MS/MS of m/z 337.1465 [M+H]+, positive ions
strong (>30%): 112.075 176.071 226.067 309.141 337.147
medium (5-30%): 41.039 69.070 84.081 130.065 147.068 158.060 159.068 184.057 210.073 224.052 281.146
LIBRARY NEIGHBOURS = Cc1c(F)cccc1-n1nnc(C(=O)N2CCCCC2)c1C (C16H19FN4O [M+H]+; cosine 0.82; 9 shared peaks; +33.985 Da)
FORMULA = C16H18F2N4O2
PRECURSOR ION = C16H19F2N4O2+
SMILES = c1(OC(F)F)ccc(-n2nnc(C(=O)N3CCCCC3)c2C)cc1
NAME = [1-[4-(difluoromethoxy)phenyl]-5-methyltriazol-4-yl]-piperidin-1-ylmethanone
INSTRUMENT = Orbitrap ID-X, MSn scans merged into one pseudo-MS2
COLLISION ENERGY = NCE 15/20/30/40/60 merged
